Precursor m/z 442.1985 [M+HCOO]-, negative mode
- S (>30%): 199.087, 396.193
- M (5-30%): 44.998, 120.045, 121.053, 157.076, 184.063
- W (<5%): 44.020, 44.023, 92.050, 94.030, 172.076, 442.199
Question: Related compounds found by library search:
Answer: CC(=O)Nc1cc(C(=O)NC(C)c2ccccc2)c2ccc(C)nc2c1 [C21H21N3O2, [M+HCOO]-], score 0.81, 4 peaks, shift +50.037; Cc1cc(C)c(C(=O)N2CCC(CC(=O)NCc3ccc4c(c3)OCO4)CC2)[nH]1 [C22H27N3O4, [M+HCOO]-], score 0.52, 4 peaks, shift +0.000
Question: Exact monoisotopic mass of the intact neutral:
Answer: 397.2002
Question: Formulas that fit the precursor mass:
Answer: C22H27N3O4 (+0.4 ppm), C17H27F4N3O3 (+3.6 ppm), C20H32NO5P (-3.8 ppm), C21H32ClNO4 (-4.3 ppm); 35 CHNOPSFCl formulas within 5 ppm
Question: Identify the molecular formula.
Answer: C22H27N3O4
Question: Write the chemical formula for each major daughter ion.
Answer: 396.193 C22H26N3O4-; 199.087 C12H11N2O-; 157.076 C10H9N2-; 121.053 C7H7NO-; 120.045 C7H6NO-
Question: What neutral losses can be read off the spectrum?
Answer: CH2O2 (formic acid from the adduct) to 396.193
Question: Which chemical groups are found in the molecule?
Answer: alcohol, urea, benzene ring, pyridine
Question: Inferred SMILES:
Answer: Cc1cc(Oc2ccncc2)ccc1NC(=O)NCC12CCC(CO)(CC1)OC2
Question: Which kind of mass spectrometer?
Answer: Orbitrap ID-X
Question: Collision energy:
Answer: stepped or merged NCE 15/20/60
